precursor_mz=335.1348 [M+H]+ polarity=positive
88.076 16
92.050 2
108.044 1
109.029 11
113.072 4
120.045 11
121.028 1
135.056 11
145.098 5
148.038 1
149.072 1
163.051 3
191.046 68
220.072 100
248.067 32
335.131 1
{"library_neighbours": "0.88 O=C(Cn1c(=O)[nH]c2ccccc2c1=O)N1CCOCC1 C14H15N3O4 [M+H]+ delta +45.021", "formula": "C15H18N4O5", "fragments": "248.067 C11H10N3O4+, 220.072 C10H10N3O3+, 191.046 C9H7N2O3+, 145.098 C6H13N2O2+, 135.056 C7H7N2O+, 120.045 C7H6NO+, 109.029 C6H5O2+, 88.076 C4H10NO+", "groups": "lactam; methoxy; urea; furan", "smiles": "COCCN1CN(C(=O)Nc2cc(-c3ccoc3C)on2)CC1=O", "name": "3-(2-methoxyethyl)-N-[5-(2-methylfuran-3-yl)-1,2-oxazol-3-yl]-4-oxoimidazolidine-1-carboxamide", "instrument": "Bruker timsTOF Pro 2", "collision_energy": "20/40/60 eV combined", "ccs": "184.8"}
